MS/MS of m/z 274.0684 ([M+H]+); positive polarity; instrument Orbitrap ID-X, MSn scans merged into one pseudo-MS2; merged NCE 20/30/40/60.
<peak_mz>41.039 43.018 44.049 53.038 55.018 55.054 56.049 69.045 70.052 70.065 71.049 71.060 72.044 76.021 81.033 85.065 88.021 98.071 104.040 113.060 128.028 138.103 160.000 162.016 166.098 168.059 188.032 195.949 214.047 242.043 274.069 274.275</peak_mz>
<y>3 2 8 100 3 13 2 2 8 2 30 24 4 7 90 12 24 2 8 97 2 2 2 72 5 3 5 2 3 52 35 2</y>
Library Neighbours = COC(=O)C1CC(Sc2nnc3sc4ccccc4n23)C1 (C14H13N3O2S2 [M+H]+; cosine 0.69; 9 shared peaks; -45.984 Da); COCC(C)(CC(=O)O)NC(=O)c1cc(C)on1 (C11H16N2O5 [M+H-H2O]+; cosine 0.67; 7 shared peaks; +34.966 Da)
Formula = C10H15N3O2S2
Precursor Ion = C10H16N3O2S2+
Fragments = 113.060 C6H9O2+, 81.033 C5H5O+, 53.038 C4H5+
Rdbe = 5
Smiles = COC(=O)C(Sc1nnc(N(C)C)s1)C1CC1
